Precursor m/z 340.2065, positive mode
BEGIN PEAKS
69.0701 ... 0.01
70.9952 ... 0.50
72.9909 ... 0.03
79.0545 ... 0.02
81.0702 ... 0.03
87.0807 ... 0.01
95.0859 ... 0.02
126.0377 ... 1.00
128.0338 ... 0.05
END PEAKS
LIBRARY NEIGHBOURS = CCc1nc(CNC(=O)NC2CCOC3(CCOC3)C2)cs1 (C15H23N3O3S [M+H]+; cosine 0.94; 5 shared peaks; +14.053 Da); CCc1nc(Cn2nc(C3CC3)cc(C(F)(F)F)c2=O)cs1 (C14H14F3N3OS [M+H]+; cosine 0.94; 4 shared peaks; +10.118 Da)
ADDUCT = [M+H]+
FORMULA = C17H29N3O2S
RDBE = 5
GROUPS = urea; thiazole
SMILES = CCc1nc(CNC(=O)NCC2CCCOC2C(C)(C)C)cs1
INSTRUMENT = Bruker timsTOF Pro 2
COLLISION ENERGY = 60 eV
CCS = 187.5
